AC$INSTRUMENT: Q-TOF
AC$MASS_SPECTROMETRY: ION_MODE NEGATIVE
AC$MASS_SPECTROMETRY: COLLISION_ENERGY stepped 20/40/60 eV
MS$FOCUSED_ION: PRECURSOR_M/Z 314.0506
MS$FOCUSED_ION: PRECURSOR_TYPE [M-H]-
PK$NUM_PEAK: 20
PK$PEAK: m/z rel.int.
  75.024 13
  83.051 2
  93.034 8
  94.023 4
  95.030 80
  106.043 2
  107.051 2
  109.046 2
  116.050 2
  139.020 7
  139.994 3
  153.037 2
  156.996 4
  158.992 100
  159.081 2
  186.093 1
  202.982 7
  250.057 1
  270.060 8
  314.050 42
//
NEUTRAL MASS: 315.0577
FORMULA: C13H14FNO5S
SMILES: C1CC1C1(O)CN(S(=O)(=O)c2ccc(C(=O)O)cc2F)C1
